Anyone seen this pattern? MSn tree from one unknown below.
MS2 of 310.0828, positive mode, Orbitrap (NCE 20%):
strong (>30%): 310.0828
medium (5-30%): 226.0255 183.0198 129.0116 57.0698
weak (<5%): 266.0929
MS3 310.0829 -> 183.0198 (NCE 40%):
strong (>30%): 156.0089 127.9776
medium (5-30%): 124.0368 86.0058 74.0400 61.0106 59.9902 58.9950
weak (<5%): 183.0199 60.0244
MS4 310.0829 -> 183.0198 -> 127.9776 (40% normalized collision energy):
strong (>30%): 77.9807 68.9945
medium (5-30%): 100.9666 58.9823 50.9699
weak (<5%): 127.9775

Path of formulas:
C11H15F3N3O2S+ -(C6H9NO2)-> C5H6F3N2S+ -(C3H5N)-> C2HF3NS+
1. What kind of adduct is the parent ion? [M+H]+
2. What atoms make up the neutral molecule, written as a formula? C11H14F3N3O2S
3. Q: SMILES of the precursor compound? CC(C)(C)C(=O)NC1(C(F)(F)F)N=C2SCCN2C1=O
